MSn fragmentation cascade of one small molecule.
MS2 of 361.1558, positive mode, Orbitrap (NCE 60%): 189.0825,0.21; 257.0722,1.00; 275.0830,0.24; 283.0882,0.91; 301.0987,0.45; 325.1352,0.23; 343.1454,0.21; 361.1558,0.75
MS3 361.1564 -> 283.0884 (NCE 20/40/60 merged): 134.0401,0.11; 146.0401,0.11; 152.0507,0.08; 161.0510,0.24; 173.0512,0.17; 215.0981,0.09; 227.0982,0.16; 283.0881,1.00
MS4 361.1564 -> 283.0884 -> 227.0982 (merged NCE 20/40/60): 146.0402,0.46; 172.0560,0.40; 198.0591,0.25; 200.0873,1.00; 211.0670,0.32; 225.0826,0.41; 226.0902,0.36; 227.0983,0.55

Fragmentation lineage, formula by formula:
C19H22FN2O4+ -(C3H10O2)-> C16H12FN2O2+ -(C2O2)-> C14H12FN2+
- What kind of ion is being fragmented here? [M+H]+
- Best-fit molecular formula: C19H21FN2O4
- Superclass/class: Organoheterocyclic compounds > Quinolines and derivatives > Quinoline carboxylic acids
- Please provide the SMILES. CC1CCc2c(N3CCC(O)CC3)c(F)cc3c(=O)c(C(=O)O)cn1c23
- Compound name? nadifloxacin
